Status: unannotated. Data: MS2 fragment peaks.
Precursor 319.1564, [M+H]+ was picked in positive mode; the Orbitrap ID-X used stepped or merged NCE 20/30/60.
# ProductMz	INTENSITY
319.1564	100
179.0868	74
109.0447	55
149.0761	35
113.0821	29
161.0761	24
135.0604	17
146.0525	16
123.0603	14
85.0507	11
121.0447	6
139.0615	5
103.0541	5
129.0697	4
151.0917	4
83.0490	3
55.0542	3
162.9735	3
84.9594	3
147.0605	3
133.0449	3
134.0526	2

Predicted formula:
C16H19FN4O2
What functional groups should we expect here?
amide; benzene ring; aryl fluoride
Structure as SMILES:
C1CC(C(=O)Nc2nncn2CC)(c2cccc(F)c2)CCO1
